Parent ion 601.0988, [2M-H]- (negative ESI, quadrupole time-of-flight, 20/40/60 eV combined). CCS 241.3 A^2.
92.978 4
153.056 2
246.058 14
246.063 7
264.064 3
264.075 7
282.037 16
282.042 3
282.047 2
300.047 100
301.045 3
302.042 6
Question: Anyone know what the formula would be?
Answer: C13H16ClNO3S
Question: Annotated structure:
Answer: O=C(O)C1CCC(C(=O)NCc2ccc(Cl)s2)CC1
